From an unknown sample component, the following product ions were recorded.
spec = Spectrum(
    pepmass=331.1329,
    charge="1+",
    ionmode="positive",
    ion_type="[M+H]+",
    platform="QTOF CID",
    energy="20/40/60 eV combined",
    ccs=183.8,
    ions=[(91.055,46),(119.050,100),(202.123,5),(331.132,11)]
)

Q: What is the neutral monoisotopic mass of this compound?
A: 330.1247
Q: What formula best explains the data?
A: C17H19ClN4O
Q: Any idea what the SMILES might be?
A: Cc1ccc(C(=O)N2CCC(Nc3ncc(Cl)cn3)CC2)cc1
Q: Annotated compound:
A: 5-chloro-N-[1-(4-methylbenzoyl)piperidin-4-yl]pyrimidin-2-amine
